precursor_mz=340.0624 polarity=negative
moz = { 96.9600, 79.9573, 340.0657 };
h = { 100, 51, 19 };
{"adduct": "[M+Cl]-", "formula": "C15H16ClN3O2", "rdbe": "9", "instrument": "Orbitrap ID-X, MSn scans merged into one pseudo-MS2", "collision_energy": "stepped or merged NCE 15/20/40/60"}
